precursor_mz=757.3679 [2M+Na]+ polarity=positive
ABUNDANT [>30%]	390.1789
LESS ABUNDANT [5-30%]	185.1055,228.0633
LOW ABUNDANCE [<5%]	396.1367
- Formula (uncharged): C21H25N3O3
- What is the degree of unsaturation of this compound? 11
- Structure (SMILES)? CN1CCN(C(=O)NCc2cccc3c2OCCCO3)Cc2ccccc21
- MS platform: Bruker timsTOF Pro 2
- Energy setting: 60 eV
- CCS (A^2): 262.6
